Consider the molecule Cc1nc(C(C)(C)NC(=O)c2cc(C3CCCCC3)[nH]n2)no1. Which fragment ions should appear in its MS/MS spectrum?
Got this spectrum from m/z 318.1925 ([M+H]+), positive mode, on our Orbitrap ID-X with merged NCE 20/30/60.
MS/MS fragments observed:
mz,intensity,formula
43.0289,3,CH3N2+
83.0601,4,C4H7N2+
125.0708,6,C6H9N2O+
147.0801,2,
177.1023,7,C10H13N2O+
194.1287,27,C10H16N3O+
195.1127,100,
234.1601,16,C13H20N3O+
250.1237,3,
318.1927,6,C16H24N5O2+
